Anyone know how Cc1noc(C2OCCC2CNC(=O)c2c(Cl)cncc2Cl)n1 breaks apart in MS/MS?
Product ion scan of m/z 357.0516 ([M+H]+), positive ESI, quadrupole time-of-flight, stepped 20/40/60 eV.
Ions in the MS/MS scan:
major (30-100%)	83.0500 [C5H7O+], 357.0521 [C14H15Cl2N4O3+]
moderate (5-30%)	173.9517 [C6H2Cl2NO+], 273.0200 [C11H11Cl2N2O2+], 167.0821 [C8H11N2O2+], 145.9564 [C5H2Cl2N+], 155.0819 [C7H11N2O2+]
minor (0-5%)	202.9784 [C7H5Cl2N2O+], 109.9800 [C5HClN+], 118.9458
CCS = 175.1
